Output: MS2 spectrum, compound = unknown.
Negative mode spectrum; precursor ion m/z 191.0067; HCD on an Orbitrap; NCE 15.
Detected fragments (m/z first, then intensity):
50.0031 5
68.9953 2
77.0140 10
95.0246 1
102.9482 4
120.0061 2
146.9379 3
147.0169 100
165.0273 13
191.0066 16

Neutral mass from [M-H]-: 191.0067 + 1.0073 = 192.0140 Da.
3 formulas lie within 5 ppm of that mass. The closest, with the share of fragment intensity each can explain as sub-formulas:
C11H6ClF -1.2 ppm, 0%
C9H2F2N2O +2.4 ppm, 11%
C6H3F3N2O2 -3.6 ppm, 85%
Flag: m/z 147.0169 has no C9H2F2N2O-derived formula; C6H3F3N2O2 gives C5H2F3N2-.
best_formula=C6H3F3N2O2 ppm_error=-3.6 rdbe=5
Assigned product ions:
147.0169 C5H2F3N2-, loss of carbon dioxide (CO2)
77.0140 C4HN2-, loss of C2HF3O2
Hence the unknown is O=C(O)c1nccc(C(F)(F)F)n1, corresponding to C6H3F3N2O2.
